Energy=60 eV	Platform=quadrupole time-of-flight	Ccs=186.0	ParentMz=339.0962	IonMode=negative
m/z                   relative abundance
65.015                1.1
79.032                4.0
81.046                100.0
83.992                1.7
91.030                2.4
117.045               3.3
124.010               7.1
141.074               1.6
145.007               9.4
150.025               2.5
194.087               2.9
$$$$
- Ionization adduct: [M-H]-
- Elemental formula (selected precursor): C14H19N4O2S2-
- Give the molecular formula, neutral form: C14H20N4O2S2
- Ring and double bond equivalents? 7
- 2D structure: CCCC1CCc2nc(NS(=O)(=O)c3cnn(C)c3)sc2C1
